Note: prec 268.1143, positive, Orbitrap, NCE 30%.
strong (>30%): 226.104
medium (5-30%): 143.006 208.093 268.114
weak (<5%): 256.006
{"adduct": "[M+H]+", "neutral_mass": "267.1071", "candidate_formulas": "C14H15F2NO2 (-0.2 ppm), C9H21N3O2S2 (-1.9 ppm), C9H16ClF2N5 (+3.0 ppm), C17H17NS (-4.3 ppm); 12 CHNOPSFCl formulas within 5 ppm", "formula": "C14H15F2NO2", "precursor_ion": "C14H16F2NO2+", "fragments": "226.104 C12H14F2NO+, 208.093 C12H12F2N+", "neutral_losses": "C2H2O (ketene) to 226.104", "smiles": "CC(=O)N1CCC(C(=O)c2ccc(F)cc2F)CC1"}
